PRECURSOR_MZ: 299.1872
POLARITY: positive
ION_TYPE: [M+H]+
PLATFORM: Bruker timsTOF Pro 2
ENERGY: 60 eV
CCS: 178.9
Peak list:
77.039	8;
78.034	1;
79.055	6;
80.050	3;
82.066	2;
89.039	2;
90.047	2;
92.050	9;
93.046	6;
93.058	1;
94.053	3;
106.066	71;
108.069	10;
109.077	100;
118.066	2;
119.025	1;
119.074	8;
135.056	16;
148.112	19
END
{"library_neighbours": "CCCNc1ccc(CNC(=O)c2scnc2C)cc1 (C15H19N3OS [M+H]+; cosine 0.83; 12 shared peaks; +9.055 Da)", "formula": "C17H22N4O", "fragments": "148.112 C10H14N+; 135.056 C7H7N2O+; 109.077 C6H9N2+; 108.069 C6H8N2+; 106.066 C7H8N+", "diagnostic_ions": "77.039 = phenyl", "name": "1-(3-methylpyridin-4-yl)-3-{[4-(propylamino)phenyl]methyl}urea", "smiles": "CCCNc1ccc(CNC(=O)Nc2ccncc2C)cc1"}
